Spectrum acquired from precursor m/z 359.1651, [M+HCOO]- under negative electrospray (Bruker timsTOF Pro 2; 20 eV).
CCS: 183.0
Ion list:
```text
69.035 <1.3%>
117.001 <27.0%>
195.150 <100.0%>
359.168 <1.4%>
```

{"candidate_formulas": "C13H20F2N6O (+0.7 ppm), C15H26N2O3S (+1.5 ppm), C14H28ClFO4 (+2.8 ppm), C13H28FO5P (+3.4 ppm), C10H27ClN6OS (+4.3 ppm); 33 CHNOPSFCl formulas within 10 ppm", "formula": "C15H26N2O3S", "groups": "sulfone; urea", "smiles": "CN(C(=O)NCC(C)(C)C1=CCCC1)C1CCS(=O)(=O)C1"}
